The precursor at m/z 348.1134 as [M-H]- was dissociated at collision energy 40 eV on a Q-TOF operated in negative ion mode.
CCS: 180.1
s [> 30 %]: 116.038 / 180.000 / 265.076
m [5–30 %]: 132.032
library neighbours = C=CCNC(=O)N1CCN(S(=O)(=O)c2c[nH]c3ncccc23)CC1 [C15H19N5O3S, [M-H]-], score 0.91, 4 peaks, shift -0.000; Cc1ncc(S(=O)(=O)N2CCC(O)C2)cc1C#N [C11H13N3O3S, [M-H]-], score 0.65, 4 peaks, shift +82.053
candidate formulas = C15H19N5O3S (-0.5 ppm), C14H21ClFN3O4 (+0.6 ppm), C13H13F2N9O (-1.2 ppm), C10H26Cl2N5O2P (+1.6 ppm), C13H16FN9S (-7.6 ppm); 78 CHNOPSFCl formulas within 10 ppm
formula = C15H19N5O3S
precursor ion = C15H18N5O3S-
smiles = O=C(NC1CC1)N1CCN(S(=O)(=O)c2c[nH]c3ncccc23)CC1
